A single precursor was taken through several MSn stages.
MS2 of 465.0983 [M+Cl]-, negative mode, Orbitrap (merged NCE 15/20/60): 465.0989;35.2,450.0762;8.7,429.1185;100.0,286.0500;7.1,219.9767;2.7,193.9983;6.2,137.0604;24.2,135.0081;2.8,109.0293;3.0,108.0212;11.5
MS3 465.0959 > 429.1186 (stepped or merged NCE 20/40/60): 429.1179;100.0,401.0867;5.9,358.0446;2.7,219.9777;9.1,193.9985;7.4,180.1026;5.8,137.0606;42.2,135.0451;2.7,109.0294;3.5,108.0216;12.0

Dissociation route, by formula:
C20H22Cl2F3N2O3- -(ClH)-> C20H21ClF3N2O3-
formula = C20H22ClF3N2O3
smiles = CCOc1cccc(OCCN(C)C)c1C(=O)Nc1ccc(Cl)c(C(F)(F)F)c1
